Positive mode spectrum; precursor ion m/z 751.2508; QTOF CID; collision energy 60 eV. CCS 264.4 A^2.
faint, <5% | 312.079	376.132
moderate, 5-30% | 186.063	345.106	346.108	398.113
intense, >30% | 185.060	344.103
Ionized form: [2M+H]+. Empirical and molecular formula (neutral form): C21H17N3O4. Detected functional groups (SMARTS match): ester, amide, methoxy, benzene ring, pyrazole. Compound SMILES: COC(=O)c1n[nH]c2ccc(NC(=O)c3cc4ccccc4cc3OC)cc12. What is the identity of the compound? methyl 5-(3-methoxynaphthalene-2-amido)-1H-indazole-3-carboxylate.
